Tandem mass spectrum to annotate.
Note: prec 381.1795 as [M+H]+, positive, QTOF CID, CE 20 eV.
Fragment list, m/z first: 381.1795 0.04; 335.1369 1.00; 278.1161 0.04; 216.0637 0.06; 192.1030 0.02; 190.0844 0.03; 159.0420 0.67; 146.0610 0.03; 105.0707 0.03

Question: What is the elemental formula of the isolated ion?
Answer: C20H24F3N2O2+
Question: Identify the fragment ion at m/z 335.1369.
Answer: C18H18F3N2O+
Question: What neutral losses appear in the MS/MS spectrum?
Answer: C2H6O (ethanol) to 335.1369
Question: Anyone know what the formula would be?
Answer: C20H23F3N2O2
Question: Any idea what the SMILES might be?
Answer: CCOCc1ccccc1CNC(=O)N(C)Cc1ccc(C(F)(F)F)cc1
Question: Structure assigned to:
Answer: 3-{[2-(ethoxymethyl)phenyl]methyl}-1-methyl-1-{[4-(trifluoromethyl)phenyl]methyl}urea
